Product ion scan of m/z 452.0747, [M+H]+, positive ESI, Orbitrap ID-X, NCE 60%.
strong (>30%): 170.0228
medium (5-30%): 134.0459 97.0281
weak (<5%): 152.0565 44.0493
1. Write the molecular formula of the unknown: C13H18ClN7O7S
2. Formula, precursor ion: C13H19ClN7O7S+
3. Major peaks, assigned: 170.0228 C5H5ClN5+; 134.0459 C5H4N5+; 97.0281 C5H5O2+
4. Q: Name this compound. Ascamycin
5. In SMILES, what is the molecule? n1c(Cl)nc2c(ncn2C2OC(COS(=O)(=O)NC(=O)C(C)N)C(O)C2O)c1N
6. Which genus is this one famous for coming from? Streptomyces
